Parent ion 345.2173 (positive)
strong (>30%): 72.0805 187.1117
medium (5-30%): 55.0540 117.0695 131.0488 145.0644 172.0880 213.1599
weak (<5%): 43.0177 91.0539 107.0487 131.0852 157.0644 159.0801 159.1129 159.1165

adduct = [M+H]+
neutral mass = 344.2100
formula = C20H28N2O3
precursor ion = C20H29N2O3+
fragments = 187.1117 C13H15O+, 145.0644 C10H9O+, 117.0695 C9H9+, 72.0805 C4H10N+, 55.0540 C4H7+
smiles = Cc1c(C(NC(=O)NC2CCC(O)CC2)C(C)C)oc2ccccc12
instrument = Orbitrap ID-X
collision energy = NCE 15/20/60 merged
